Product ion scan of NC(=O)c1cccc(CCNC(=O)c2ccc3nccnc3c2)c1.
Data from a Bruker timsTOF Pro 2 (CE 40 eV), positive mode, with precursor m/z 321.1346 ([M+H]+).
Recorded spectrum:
strong (>30%): 103.0549 [C8H7+] 131.0501 [C9H7O+] 157.0405 [C9H5N2O+] 219.0921 304.1087 [C18H14N3O2+]
medium (5-30%): 218.0850 247.0875 258.1032 [C17H12N3+]
